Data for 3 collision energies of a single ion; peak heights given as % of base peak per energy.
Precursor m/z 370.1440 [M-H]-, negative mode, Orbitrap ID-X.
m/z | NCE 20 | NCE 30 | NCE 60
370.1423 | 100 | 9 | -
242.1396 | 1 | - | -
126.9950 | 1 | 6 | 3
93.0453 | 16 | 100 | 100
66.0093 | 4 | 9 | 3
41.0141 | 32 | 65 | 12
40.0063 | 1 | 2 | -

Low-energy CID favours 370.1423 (C19H21ClN5O-), whereas high-energy CID favours 93.0453 (C5H5N2-).
{"fragments": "93.0453 C5H5N2-, 41.0141 CHN2-", "formula": "C19H22ClN5O", "class": "Benzenoids > Phenol ethers", "name": "1-[6-(4-chlorophenoxy)hexyl]-2-cyano-3-pyridin-4-ylguanidine", "smiles": "N#CNC(=NCCCCCCOc1ccc(Cl)cc1)Nc1ccncc1"}
